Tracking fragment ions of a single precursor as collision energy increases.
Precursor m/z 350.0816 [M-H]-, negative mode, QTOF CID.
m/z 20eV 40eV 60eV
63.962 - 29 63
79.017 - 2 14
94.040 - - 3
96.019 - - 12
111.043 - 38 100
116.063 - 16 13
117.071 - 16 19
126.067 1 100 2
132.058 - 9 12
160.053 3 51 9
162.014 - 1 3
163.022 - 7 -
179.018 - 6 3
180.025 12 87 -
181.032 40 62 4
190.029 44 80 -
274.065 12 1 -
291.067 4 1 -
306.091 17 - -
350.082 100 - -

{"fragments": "306.091 C14H16N3O3S-, 274.065 C13H12N3O2S-, 190.029 C5H8N3O3S-, 181.032 C9H9O2S-, 126.067 C5H8N3O-, 117.071 C9H9-, 116.063 C9H8-, 63.962 O2S-", "formula": "C15H17N3O5S", "smiles": "COc1nn(C)cc1NS(=O)(=O)c1cc(C(=O)O)cc2c1CCC2", "name": "7-[(3-methoxy-1-methyl-1H-pyrazol-4-yl)sulfamoyl]-2,3-dihydro-1H-indene-5-carboxylic acid"}
